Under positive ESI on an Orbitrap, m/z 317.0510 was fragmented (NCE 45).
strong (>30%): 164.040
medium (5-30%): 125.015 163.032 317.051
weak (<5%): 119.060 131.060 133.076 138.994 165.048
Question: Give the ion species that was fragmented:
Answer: [M+H]+
Question: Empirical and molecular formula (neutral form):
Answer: C16H13ClN2OS
Question: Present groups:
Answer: ketone; thioether; benzene ring; imidazole; aryl chloride
Question: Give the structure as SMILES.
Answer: c1cc(Cl)ccc1C(=O)CSc1nc2ccccc2n1C
